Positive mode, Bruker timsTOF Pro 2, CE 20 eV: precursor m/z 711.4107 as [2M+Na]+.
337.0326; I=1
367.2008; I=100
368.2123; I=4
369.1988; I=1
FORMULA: C20H28N2O3
PRECURSOR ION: C40H56N4NaO6+
